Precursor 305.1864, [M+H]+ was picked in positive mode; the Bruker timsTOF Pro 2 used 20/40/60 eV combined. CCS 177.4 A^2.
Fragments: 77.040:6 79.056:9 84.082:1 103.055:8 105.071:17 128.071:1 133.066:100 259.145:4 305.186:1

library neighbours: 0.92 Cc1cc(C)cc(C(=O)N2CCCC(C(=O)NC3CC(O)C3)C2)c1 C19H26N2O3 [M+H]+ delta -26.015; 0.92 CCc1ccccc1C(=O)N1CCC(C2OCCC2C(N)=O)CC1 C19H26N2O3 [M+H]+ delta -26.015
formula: C17H24N2O3
precursor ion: C17H25N2O3+
fragments: 133.066 C9H9O+, 105.071 C8H9+, 79.056 C6H7+
groups: amide; carbamate; benzene ring; piperidine
smiles: CCOC(=O)N1CCC(NC(=O)c2ccc(CC)cc2)CC1
